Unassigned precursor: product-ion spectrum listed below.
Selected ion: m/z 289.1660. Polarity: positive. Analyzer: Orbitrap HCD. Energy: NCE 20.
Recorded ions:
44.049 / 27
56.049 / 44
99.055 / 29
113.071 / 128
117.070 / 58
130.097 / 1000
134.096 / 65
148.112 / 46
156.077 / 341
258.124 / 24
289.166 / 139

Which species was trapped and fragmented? [M+H]+
State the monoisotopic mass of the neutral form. 288.1586
Formula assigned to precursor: C15H21N4O2+
Which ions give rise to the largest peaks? 156.077 C6H10N3O2+; 134.096 C9H12N+; 130.097 C5H12N3O+; 117.070 C9H9+; 113.071 C5H9N2O+; 56.049 C3H6N+
Looking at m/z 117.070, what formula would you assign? C9H9+
The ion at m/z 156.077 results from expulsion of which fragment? C9H11N
From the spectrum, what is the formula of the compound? C15H20N4O2
Q: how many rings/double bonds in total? 8
Substructures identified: urea; benzene ring
Give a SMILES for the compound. CNC(=O)NC1CN(C(=O)NC2CC2c2ccccc2)C1
